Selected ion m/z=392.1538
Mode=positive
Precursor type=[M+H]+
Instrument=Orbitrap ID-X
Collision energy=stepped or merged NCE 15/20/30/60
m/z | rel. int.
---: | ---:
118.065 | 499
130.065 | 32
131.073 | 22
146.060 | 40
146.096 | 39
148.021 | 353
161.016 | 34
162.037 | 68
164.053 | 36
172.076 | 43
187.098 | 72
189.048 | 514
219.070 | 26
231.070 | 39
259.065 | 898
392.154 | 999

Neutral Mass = 391.1467
Precursor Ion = C21H22N5OS+
Fragments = 259.065 C12H11N4OS+; 231.070 C11H11N4S+; 187.098 C10H11N4+; 172.076 C11H10NO+; 162.037 C9H8NS+; 148.021 C8H6NS+; 146.060 C9H8NO+; 118.065 C8H8N+
Formula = C21H21N5OS
Rdbe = 14
Groups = amide; aniline nitrogen; thioether; benzene ring
Smiles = O=C(CSc1nnc2n1CCN2c1ccccc1)N1CCCc2ccccc21
